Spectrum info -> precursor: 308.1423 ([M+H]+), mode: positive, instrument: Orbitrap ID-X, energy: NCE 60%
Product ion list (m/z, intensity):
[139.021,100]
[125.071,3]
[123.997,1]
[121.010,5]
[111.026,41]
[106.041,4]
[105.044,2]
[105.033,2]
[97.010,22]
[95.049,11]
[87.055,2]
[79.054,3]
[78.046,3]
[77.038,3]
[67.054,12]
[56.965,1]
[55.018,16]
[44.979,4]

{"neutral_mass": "307.1354", "precursor_ion": "C15H22N3O2S+", "fragments": "139.021 C7H7OS+, 125.071 C6H9N2O+, 121.010 C7H5S+, 111.026 C6H7S+, 97.010 C5H5S+, 95.049 C6H7O+, 67.054 C5H7+, 55.018 C3H3O+", "formula": "C15H21N3O2S", "rdbe": "7", "groups": "amide, urea, piperidine, thiophene", "smiles": "CCc1ccsc1C(=O)N1CCC(N2CCNC2=O)CC1"}
